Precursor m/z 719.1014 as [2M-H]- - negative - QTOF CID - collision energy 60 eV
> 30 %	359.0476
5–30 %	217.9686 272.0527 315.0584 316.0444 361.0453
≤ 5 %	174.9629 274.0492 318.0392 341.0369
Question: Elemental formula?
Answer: C14H17ClN2O5S
Question: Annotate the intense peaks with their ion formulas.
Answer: 217.9686 C7H5ClNO3S-; 174.9629 C6H4ClO2S-
Question: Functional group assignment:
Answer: carboxylic acid, amide, sulfonamide, benzene ring, piperidine, aryl chloride
Question: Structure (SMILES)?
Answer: NC(=O)c1cc(Cl)cc(S(=O)(=O)N2CCCC(CC(=O)O)C2)c1
